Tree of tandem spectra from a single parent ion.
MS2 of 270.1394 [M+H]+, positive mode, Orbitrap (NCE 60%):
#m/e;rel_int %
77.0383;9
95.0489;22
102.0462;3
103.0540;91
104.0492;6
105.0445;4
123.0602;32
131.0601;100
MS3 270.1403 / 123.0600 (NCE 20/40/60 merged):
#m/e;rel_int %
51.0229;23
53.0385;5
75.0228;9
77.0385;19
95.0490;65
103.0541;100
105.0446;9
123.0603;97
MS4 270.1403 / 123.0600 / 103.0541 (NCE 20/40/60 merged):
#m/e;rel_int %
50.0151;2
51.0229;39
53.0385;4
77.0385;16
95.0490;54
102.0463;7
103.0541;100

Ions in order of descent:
C16H17FN3+, minus C8H9N3 gives C8H8F+, minus FH gives C8H7+
formula	C16H16FN3
smiles	CC(NCc1ccc2cn[nH]c2c1)c1ccccc1F
